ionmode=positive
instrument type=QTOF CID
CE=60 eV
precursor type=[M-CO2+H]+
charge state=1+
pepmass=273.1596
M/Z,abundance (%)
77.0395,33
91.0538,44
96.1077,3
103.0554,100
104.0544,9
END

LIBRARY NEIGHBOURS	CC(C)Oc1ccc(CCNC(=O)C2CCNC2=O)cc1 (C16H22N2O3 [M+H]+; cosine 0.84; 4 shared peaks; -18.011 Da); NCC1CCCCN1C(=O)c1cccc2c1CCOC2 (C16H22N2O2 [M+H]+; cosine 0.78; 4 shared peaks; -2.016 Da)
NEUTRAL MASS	316.1423
FORMULA	C17H20N2O4
PRECURSOR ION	C16H21N2O2+
FRAGMENTS	103.0554 C8H7+, 91.0538 C7H7+, 77.0395 C6H5+
SMILES	O=C(O)C(=O)N1CCN(C(=O)C2(c3ccccc3)CCC2)CC1
